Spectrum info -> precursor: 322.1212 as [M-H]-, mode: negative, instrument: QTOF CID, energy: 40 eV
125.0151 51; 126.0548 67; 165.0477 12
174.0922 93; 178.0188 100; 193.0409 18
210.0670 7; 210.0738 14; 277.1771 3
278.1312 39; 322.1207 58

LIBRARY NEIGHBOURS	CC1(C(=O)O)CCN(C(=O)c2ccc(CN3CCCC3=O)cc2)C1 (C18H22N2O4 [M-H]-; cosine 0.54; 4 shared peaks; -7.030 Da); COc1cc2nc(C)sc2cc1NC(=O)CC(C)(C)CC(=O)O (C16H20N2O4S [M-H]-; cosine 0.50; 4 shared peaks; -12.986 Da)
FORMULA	C17H22ClNO3
SMILES	CC(C)(Cc1cccc(Cl)c1)C(=O)N1CCC(C(=O)O)CC1
